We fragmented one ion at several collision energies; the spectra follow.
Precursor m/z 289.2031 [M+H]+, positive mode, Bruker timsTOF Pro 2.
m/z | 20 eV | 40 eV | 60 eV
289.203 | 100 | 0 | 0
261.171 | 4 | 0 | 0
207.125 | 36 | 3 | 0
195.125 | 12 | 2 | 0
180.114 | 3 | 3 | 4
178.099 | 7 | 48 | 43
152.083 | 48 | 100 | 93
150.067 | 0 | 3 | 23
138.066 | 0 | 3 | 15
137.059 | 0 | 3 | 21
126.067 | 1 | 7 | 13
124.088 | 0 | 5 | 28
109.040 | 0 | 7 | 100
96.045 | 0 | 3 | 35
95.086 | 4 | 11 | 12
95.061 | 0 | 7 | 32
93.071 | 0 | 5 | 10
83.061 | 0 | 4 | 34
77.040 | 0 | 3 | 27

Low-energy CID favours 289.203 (C16H25N4O+), whereas high-energy CID favours 109.040 (C5H5N2O+).
Fragments	207.125 C10H15N4O+, 195.125 C9H15N4O+, 178.099 C9H12N3O+, 152.083 C7H10N3O+, 150.067 C7H8N3O+, 138.066 C6H8N3O+, 137.059 C6H7N3O+, 126.067 C5H8N3O+
Formula	C16H24N4O
Smiles	C=CC1(CN2CCN(c3nccc(OC)n3)CC2)CCC1
